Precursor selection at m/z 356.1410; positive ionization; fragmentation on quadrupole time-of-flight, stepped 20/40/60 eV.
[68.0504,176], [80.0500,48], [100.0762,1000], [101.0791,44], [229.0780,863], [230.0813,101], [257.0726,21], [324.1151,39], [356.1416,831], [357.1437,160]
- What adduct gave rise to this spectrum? [M+H]+
- Formula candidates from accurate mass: C19H18FN3O3 (+1.4 ppm), C11H25N5O4S2 (-3.0 ppm), C14H19ClFN7O (+3.8 ppm), C15H27Cl2NO4 (+5.7 ppm), C14H21N5O4S (+6.5 ppm); 72 CHNOPSFCl formulas within 10 ppm
- Provide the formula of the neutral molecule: C19H18FN3O3
- SMILES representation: COC1CNC(C(=O)Nc2ccc3nc(-c4ccc(F)cc4)oc3c2)C1
